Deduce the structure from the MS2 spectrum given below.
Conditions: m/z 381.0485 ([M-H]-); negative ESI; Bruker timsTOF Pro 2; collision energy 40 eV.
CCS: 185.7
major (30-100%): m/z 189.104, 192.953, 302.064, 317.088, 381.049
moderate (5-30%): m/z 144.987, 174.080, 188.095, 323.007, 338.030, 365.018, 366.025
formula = C17H16ClFN2O3S
smiles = c12cc(NS(=O)(=O)c3cc(F)cc(Cl)c3)ccc1N(C)C(=O)CC2C
name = 3-chloro-N-(1,4-dimethyl-2-oxo-1,2,3,4-tetrahydroquinolin-6-yl)-5-fluorobenzene-1-sulfonamide
